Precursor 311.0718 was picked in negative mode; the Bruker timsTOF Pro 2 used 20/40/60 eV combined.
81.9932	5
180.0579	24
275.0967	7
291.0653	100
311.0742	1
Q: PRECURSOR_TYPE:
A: [M-H]-
Q: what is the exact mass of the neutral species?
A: 312.0789
Q: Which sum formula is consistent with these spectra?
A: C13H14ClFN4O2
Q: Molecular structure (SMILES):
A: CC(C)(CNC(=O)c1nc(=O)[nH][nH]1)c1c(F)cccc1Cl
